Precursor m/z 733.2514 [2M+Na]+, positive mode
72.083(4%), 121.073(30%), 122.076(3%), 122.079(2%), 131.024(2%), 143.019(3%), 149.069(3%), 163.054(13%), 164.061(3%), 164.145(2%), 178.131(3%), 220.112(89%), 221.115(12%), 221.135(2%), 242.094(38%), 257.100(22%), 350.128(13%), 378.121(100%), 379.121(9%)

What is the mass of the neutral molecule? 355.1314. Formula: C14H21N5O4S. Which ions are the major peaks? 163.054 C5H11N2O2S+, 121.073 C5H10N2Na+, 72.083 C4H10N+. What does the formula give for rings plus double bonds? 7. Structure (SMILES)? CC(C)NS(=O)(=O)N1CCN(Cc2nc(-c3ccco3)no2)CC1. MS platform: Bruker timsTOF Pro 2. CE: 60 eV. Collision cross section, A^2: 236.9.
